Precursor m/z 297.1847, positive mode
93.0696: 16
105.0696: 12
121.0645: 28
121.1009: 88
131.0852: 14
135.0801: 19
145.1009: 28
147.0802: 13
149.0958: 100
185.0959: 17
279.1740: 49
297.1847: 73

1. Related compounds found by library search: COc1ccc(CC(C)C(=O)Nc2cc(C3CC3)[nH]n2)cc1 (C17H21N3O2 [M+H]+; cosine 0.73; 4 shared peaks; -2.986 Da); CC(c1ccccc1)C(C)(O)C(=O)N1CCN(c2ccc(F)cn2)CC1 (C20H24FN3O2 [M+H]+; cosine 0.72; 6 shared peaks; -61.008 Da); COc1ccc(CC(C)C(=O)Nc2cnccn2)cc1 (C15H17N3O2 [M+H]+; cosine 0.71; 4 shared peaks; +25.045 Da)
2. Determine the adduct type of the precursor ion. [M+H]+
3. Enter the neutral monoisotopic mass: 296.1776
4. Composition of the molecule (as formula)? C20H24O2
5. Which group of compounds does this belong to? Lipids and lipid-like molecules > Steroids and steroid derivatives > Androstane steroids
6. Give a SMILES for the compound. C=C1CC2C(CCC3(C)C(=O)CCC23)C2(C)C=CC(=O)C=C12
7. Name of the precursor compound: Exemestane
8. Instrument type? Orbitrap ID-X
9. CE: NCE 20
